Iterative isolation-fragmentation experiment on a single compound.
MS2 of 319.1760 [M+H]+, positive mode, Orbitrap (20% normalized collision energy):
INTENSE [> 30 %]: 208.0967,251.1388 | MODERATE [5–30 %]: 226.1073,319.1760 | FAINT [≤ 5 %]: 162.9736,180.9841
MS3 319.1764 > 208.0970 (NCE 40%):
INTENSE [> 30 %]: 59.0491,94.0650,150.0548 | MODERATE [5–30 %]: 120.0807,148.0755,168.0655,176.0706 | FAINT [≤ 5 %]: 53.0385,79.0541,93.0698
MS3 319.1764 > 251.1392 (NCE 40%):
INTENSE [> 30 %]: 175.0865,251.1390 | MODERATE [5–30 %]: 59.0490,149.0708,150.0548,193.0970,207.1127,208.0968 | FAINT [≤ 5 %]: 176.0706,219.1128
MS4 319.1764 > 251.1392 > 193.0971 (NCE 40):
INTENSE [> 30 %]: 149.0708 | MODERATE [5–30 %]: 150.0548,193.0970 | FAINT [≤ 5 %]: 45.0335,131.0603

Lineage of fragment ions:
C16H23N4O3+ -(C5H9N3)-> C11H14NO3+
C16H23N4O3+ -(C3H4N2)-> C13H19N2O3+ -(C3H6O)-> C10H13N2O2+
Formula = C16H22N4O3
Smiles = Cc1cc(C)c(C(=O)NCCn2cccn2)c(=O)n1CCOC
Name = 1-(2-methoxyethyl)-4,6-dimethyl-2-oxo-N-[2-(1H-pyrazol-1-yl)ethyl]-1,2-dihydro-3-pyridinecarboxamide
